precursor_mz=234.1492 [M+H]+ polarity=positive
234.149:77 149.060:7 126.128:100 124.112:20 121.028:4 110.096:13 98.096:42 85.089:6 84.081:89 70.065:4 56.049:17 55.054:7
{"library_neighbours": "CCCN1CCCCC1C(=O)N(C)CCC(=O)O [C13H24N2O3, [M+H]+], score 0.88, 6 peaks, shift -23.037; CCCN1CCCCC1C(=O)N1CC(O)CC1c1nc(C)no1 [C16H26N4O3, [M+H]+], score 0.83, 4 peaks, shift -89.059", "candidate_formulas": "C7H19N7S (-1.5 ppm), C14H19NO2 (+1.5 ppm), C11H20FNO3 (-3.4 ppm)", "formula": "C14H19NO2", "diagnostic_ions": "84.081 = tetrahydropyridinium (piperidine type)", "smiles": "c1cccc2c1OCC(CN1CCCCC1)O2", "name": "Piperoxan", "instrument": "Orbitrap ID-X, MSn scans merged into one pseudo-MS2", "collision_energy": "merged NCE 20/40/45/60"}
